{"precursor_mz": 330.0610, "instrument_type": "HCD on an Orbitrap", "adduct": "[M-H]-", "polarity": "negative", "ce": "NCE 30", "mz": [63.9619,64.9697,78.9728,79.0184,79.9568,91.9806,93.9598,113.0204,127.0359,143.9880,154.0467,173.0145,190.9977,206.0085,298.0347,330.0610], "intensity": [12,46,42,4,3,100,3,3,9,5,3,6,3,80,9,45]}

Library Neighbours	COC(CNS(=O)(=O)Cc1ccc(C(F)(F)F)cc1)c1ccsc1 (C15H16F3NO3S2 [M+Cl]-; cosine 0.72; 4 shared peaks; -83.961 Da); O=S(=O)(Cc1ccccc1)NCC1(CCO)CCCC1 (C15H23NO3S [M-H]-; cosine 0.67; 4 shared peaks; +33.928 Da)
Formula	C14H15F2NO4S
Smiles	COC(CNS(=O)(=O)Cc1cc(F)cc(F)c1)c1ccco1
